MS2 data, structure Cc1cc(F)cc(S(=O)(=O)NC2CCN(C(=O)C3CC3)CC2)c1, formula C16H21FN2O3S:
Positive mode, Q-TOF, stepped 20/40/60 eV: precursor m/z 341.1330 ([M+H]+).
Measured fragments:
large (>30%)	84.082 [C5H10N+], 152.108, 273.107 [C12H18FN2O2S+], 341.134 [C16H22FN2O3S+]
medium (5-30%)	69.035 [C4H5O+], 110.061
small (<5%)	82.066 [C5H8N+], 109.045 [C7H6F+]
